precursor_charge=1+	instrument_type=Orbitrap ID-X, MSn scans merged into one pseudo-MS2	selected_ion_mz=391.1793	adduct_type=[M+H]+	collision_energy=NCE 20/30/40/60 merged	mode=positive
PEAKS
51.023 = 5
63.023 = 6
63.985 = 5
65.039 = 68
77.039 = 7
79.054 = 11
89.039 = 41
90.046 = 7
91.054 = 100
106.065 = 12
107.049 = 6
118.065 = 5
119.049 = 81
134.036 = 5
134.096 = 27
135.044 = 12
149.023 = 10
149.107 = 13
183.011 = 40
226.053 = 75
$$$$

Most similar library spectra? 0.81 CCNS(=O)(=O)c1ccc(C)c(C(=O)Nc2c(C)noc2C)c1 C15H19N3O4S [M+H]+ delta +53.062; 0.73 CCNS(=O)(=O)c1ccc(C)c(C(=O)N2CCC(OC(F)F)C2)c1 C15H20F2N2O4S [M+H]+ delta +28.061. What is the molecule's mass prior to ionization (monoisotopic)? 390.1726. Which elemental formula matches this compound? C19H26N4O3S. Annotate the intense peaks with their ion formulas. 226.053 C10H12NO3S+, 119.049 C8H7O+, 91.054 C7H7+, 89.039 C7H5+, 65.039 C5H5+. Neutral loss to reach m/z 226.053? C9H15N3. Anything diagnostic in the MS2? 77.039 = phenyl. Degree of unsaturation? 9. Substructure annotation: amide, sulfonamide, benzene ring, piperidine, pyrazole. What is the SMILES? CCNS(=O)(=O)c1ccc(C)c(C(=O)N2CCCCC2c2ccnn2C)c1.
